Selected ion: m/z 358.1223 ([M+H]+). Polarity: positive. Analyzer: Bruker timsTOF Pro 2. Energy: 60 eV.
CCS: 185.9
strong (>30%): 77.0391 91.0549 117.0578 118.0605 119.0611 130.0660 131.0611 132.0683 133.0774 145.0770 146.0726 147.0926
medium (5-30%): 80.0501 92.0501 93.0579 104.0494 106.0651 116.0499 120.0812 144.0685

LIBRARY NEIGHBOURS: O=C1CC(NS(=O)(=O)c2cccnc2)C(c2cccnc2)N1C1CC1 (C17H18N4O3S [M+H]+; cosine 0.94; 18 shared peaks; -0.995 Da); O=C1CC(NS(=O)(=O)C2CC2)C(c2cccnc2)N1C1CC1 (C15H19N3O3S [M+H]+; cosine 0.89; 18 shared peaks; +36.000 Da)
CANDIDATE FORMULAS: C18H19N3O3S (+0.9 ppm), C11H19N9OS2 (-1.0 ppm), C15H17F6NO2 (-3.7 ppm), C8H20ClF4N7S (+6.9 ppm), C13H17ClFN7O2 (+9.5 ppm); 84 CHNOPSFCl formulas within 10 ppm
FORMULA: C18H19N3O3S
RDBE: 11
SMILES: O=C1CC(NS(=O)(=O)c2ccccc2)C(c2cccnc2)N1C1CC1
NAME: N-[(2S,3R)-1-cyclopropyl-5-oxo-2-(pyridin-3-yl)pyrrolidin-3-yl]benzenesulfonamide
